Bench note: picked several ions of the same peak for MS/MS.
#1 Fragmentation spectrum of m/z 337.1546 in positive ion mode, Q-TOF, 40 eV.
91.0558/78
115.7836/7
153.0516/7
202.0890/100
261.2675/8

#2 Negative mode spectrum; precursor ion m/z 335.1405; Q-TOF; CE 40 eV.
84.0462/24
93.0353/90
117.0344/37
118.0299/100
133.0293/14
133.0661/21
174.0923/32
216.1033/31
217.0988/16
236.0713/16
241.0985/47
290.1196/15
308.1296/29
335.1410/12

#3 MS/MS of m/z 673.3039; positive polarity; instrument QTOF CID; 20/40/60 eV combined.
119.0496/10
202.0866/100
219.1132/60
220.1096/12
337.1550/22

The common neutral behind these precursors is 336.1473 from 337.1546 as [M+H]+; 336.1478 from 335.1405 as [M-H]-; 336.1483 from 673.3039 as [2M+H]+.
Question: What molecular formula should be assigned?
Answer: C20H20N2O3
Question: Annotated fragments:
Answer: from the [M-H]- precursor, 241.0985 C14H13N2O2-, 174.0923 C11H12NO-, 118.0299 C7H4NO-, 117.0344 C8H5O-, 93.0353 C6H5O-
Question: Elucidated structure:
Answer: O=C(NC1COc2ccccc21)c1cccc(CN2CCCC2=O)c1
